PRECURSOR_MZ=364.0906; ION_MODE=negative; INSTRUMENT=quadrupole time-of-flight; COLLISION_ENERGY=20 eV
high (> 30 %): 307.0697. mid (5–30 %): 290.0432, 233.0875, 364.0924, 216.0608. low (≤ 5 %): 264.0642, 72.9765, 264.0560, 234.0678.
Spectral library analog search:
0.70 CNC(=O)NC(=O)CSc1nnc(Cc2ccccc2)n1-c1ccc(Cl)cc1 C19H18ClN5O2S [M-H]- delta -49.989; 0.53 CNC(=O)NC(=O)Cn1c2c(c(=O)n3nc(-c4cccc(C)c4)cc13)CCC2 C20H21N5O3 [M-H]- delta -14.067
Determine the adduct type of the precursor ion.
[M-H]-
Neutral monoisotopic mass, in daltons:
365.0980
Q: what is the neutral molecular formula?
C15H19N5O2S2
What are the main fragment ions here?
307.0697 C13H15N4OS2-; 290.0432 C13H12N3OS2-; 264.0642 C12H14N3S2-; 216.0608 C11H10N3S-
Ring/double-bond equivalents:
9
Candidate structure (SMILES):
CNC(=O)NC(=O)CSc1nc(N)c2c3c(sc2n1)CC(C)CC3
